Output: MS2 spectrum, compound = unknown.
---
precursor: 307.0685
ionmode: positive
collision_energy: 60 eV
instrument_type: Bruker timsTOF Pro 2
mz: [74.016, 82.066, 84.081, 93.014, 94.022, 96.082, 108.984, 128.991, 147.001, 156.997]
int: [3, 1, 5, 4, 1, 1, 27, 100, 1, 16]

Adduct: [M+H]+
Formula: C12H16ClFN2O2S
Name: 1-[1-(3-chloro-4-fluorobenzenesulfonyl)piperidin-2-yl]methanamine
Smiles: NCC1CCCCN1S(=O)(=O)c1ccc(F)c(Cl)c1
